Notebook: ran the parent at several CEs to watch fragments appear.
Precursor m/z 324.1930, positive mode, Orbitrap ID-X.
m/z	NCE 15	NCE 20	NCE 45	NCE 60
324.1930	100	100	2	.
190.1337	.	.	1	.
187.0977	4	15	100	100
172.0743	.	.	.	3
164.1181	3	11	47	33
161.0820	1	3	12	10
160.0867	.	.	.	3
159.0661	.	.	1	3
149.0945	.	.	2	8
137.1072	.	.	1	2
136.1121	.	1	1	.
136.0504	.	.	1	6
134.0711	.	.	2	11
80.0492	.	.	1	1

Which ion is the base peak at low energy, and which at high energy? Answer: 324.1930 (C17H22N7+) and 187.0977 (C10H11N4+), respectively.
- So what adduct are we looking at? [M+H]+
- MS2 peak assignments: 187.0977 C10H11N4+; 164.1181 C9H14N3+; 161.0820 C8H9N4+; 134.0711 C7H8N3+
- So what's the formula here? C17H21N7
- SMILES: CCc1c(C)ncnc1N1CCN(c2nccn3nccc23)CC1
